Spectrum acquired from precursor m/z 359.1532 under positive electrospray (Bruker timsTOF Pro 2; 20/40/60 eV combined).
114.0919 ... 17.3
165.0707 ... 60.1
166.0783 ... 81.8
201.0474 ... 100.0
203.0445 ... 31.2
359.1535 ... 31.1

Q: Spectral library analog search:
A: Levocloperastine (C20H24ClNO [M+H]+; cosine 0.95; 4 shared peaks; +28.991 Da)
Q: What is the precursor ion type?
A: [M+H]+
Q: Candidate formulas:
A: C10H26N6O4S2 (+0.6 ppm), C13H23ClN8S (+1.2 ppm), C20H23ClN2O2 (+3.1 ppm); 77 CHNOPSFCl formulas within 10 ppm
Q: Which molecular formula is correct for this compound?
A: C20H23ClN2O2
Q: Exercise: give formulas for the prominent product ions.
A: 201.0474 C13H10Cl+; 166.0783 C13H10+; 165.0707 C13H9+; 114.0919 C6H12NO+
Q: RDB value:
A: 10
Q: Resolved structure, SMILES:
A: O=C(CN1CCC(O)CC1)NC(c1ccccc1)c1ccc(Cl)cc1
